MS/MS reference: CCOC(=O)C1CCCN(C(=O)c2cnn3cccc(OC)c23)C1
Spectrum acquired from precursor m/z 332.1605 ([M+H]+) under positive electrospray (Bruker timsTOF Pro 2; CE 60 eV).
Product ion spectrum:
0-5% at m/z 92.050 / 120.045.
5-30% at m/z 77.027 / 104.038.
30-100% at m/z 132.032 / 160.027 / 175.051.
